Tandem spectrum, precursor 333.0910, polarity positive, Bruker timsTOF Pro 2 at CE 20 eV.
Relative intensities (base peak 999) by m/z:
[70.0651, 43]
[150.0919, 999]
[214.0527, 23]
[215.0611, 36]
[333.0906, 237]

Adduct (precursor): [M+H]+
Molecular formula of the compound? C16H16N2O4S
Major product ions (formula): 70.0651 C4H8N+
2D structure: N#Cc1cccc(OCc2ccc(S(=O)(=O)N3CCCC3)o2)c1
Identified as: 3-{[5-(pyrrolidine-1-sulfonyl)furan-2-yl]methoxy}benzonitrile
